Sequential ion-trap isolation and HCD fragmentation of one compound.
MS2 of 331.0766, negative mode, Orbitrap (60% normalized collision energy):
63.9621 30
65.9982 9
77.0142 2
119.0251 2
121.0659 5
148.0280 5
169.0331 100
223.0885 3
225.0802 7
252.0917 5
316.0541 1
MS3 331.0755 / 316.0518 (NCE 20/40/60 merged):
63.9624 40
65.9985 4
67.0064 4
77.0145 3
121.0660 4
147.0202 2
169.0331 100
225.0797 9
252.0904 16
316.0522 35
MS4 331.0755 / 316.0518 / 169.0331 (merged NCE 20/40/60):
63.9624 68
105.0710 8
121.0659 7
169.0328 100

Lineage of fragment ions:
C16H15N2O4S-, minus CH3 gives C15H12N2O4S-, minus C7H3N2O2 gives C8H9O2S-
Question: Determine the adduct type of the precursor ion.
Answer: [M-H]-
Question: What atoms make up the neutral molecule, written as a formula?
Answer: C16H16N2O4S
Question: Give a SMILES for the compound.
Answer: CCc1ccc(S(=O)(=O)Nc2ccc3c(c2)oc(=O)n3C)cc1
Question: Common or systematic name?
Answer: 4-ETHYL-N-(3-METHYL-2-OXO-2,3-DIHYDRO-1,3-BENZOXAZOL-6-YL)BENZENE-1-SULFONAMIDE
